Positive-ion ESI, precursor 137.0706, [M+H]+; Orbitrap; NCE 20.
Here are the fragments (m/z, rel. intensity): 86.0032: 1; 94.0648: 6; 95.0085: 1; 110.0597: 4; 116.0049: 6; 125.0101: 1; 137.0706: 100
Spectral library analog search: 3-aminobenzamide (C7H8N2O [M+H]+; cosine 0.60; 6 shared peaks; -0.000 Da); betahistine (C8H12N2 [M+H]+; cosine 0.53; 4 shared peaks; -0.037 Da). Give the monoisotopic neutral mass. 136.0637. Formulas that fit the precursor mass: C7H8N2O (-2.5 ppm). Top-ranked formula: C7H8N2O.
